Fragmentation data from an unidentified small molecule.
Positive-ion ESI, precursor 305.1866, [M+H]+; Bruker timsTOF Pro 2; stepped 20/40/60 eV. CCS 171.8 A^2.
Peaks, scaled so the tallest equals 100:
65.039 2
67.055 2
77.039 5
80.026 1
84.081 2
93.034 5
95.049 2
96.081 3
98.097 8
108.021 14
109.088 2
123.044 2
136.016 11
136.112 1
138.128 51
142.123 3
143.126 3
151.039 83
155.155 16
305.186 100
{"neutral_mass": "304.1787", "precursor_ion": "C17H25N2O3+", "fragments": "155.155 C9H19N2+; 151.039 C8H7O3+; 138.128 C9H16N+; 136.016 C7H4O3+; 108.021 C6H4O2+", "diagnostic_ions": "77.039 = phenyl", "formula": "C17H24N2O3", "rdbe": "7", "groups": "amide, phenol, methoxy, tertiary amine, benzene ring, piperidine", "smiles": "COc1cccc(C(=O)NCC2CCN(C3CC3)CC2)c1O"}
